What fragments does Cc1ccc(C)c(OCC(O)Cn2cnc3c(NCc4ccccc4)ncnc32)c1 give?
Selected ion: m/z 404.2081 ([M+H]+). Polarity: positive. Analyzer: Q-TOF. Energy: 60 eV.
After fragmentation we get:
Product m/z	INTENSITY	annotation
65.039	3
91.055	100	C7H7+
148.062	6	C6H6N5+
238.109	13	C13H12N5+
266.140	3	C15H16N5+
